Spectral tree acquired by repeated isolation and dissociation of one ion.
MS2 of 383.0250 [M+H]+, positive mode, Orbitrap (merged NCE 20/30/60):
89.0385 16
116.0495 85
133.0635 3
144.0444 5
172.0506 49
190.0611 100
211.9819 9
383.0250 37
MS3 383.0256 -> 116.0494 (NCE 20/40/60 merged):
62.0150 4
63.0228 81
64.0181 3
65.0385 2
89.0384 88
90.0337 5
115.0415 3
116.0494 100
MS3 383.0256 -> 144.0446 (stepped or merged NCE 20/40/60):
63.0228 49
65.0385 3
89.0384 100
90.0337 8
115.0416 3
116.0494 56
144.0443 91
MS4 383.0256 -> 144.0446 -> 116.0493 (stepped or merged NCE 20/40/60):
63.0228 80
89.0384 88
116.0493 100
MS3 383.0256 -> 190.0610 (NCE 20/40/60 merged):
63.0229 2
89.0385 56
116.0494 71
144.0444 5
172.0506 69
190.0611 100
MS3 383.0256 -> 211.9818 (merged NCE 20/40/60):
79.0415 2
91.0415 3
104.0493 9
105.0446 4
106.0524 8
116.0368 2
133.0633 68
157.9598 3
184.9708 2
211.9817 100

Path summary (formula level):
C16H12BrN6O+ -(C9H5N3O)-> C7H7BrN3+
FORMULA	C16H11BrN6O
SMILES	O=C(Nc1n[nH]c2cc(Br)ccc12)c1cc(-c2cccnc2)n[nH]1
